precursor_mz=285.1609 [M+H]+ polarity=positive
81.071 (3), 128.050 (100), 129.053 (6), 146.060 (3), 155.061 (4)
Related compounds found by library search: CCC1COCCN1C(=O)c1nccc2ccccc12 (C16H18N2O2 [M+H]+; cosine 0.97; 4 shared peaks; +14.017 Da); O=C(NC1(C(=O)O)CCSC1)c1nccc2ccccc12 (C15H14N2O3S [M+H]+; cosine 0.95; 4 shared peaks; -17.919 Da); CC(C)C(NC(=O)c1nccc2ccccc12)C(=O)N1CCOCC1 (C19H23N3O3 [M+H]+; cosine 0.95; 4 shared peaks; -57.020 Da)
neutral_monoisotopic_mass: 284.1525
Anyone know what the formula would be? C17H20N2O2
Any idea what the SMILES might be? COC1(C(C)NC(=O)c2nccc3ccccc23)CCC1
Assigned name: N-[1-(1-methoxycyclobutyl)ethyl]isoquinoline-1-carboxamide
Instrument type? Bruker timsTOF Pro 2
CE: 40 eV
